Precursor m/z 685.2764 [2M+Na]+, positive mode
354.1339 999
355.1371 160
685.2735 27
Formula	C19H17N5O
Instrument	Bruker timsTOF Pro 2
Collision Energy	20 eV
Ccs	237.6
